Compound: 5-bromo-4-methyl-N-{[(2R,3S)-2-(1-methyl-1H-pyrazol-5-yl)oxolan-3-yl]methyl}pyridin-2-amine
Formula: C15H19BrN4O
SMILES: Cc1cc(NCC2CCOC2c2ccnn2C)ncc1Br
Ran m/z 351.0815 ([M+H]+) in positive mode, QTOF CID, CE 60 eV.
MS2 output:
High (over 30%): 169.9606 [C6H5BrN+] / 198.9872 [C7H8BrN2+] | Mid (5 to 30%): 91.0418 [C6H5N+] / 122.0840 [C7H10N2+] / 142.9495 / 90.0339 [C6H4N+] / 153.1027 [C8H13N2O+] / 123.0917 [C7H11N2+]
CCS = 170.2
